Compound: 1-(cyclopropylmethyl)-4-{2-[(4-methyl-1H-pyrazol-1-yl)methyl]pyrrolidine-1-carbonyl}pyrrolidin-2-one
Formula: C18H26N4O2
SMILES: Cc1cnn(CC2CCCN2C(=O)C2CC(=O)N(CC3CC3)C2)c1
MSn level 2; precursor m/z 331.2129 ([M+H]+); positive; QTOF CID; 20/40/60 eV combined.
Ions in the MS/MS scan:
dominant (30-100%): 138.092 [C8H12NO+], 70.066 [C4H8N+], 166.087 [C9H12NO2+]
intermediate (5-30%): 91.055 [C7H7+], 249.161 [C14H21N2O2+], 331.213 [C18H27N4O2+], 120.056 [C6H6N3+]
Ion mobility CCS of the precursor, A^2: 187.1
